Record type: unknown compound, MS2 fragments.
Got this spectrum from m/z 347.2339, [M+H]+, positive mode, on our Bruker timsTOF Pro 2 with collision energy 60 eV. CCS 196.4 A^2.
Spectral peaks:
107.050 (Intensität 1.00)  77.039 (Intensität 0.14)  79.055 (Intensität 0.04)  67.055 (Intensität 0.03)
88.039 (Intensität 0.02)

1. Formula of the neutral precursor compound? C20H30N2O3
2. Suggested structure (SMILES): CN(CC1CC(O)C1)C(=O)NCc1ccc(OC2CCCCC2)cc1
